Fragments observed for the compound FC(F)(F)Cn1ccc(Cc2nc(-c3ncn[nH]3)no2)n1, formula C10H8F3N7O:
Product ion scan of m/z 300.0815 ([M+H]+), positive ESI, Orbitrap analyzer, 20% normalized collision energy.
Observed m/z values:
300.082 100 C10H9F3N7O+
110.046 70 C3H4N5+
181.058 47
191.043 21
163.048 11 C6H6F3N2+
